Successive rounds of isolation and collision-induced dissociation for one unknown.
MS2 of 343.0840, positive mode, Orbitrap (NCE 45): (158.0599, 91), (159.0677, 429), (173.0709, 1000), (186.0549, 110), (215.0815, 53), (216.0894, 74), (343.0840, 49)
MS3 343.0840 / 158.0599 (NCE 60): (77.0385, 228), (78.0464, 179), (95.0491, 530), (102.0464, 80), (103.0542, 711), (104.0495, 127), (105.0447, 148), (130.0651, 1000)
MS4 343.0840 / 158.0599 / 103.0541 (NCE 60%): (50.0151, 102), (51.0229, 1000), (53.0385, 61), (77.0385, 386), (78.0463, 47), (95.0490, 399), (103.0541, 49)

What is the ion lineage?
C18H16ClN2O3+, minus C8H8ClNO2 gives C10H8NO+, minus C2HNO gives C8H7+
Q: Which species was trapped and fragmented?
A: [M+H]+
Q: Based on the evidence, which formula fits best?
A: C18H15ClN2O3
Q: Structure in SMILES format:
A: Clc1ccc(OCC(=O)NCc2cncc(-c3ccco3)c2)cc1
